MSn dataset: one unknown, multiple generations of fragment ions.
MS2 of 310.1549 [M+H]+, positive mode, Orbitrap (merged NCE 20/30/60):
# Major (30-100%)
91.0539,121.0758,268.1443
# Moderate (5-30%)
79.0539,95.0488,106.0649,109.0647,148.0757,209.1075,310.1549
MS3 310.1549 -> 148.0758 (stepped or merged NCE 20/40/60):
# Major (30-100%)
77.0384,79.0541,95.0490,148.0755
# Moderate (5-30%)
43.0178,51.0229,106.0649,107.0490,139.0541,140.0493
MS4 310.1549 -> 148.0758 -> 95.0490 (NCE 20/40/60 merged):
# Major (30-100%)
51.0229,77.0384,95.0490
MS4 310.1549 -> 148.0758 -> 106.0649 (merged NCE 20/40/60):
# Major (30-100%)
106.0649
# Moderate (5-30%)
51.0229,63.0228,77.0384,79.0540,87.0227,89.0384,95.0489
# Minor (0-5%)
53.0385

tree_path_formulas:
C18H20N3O2+ -(C9H10N2O)-> C9H10NO+ -(C3H3N)-> C6H7O+
C18H20N3O2+ -(C9H10N2O)-> C9H10NO+ -(C2H2O)-> C7H8N+
FORMULA	C18H19N3O2
CLASS	Organoheterocyclic compounds > Azobenzenes
SMILES	CC(=O)N(C(C)=O)c1ccc(N=Nc2ccccc2C)cc1C
NAME	Diacetazotol
